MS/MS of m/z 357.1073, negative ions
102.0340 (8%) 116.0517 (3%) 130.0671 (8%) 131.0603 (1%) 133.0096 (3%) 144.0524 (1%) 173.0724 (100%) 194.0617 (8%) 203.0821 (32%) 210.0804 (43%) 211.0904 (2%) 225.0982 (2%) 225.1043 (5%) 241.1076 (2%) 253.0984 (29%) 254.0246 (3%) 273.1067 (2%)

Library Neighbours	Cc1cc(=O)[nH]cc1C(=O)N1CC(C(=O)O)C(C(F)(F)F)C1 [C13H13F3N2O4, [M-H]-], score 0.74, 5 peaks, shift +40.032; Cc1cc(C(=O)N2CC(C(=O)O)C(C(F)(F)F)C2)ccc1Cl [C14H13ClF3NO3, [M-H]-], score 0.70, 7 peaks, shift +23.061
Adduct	[M-H]-
Formula	C16H17F3N2O4
Fragments	210.0804 C13H10N2O-; 203.0821 C11H11N2O2-; 173.0724 C10H9N2O-
Groups	carboxylic acid; amide; benzene ring; pyrrolidine; trifluoromethyl
Smiles	CC(=O)NCc1ccc(C(=O)N2CC(C(=O)O)C(C(F)(F)F)C2)cc1
Instrument	Bruker timsTOF Pro 2
Collision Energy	40 eV
Ccs	183.3
